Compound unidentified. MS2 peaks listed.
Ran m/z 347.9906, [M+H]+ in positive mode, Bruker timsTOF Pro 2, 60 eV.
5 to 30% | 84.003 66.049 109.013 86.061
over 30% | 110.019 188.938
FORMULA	C12H14BrNO4S
SMILES	CC(C(=O)N1CCOCC1C(=O)O)c1ccc(Br)s1
NAME	4-[2-(5-bromothiophen-2-yl)propanoyl]morpholine-3-carboxylic acid
